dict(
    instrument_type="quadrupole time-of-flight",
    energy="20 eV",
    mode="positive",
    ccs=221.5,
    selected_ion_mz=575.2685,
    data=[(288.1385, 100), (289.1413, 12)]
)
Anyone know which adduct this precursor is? [2M+H]+. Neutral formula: C12H21N3O3S.
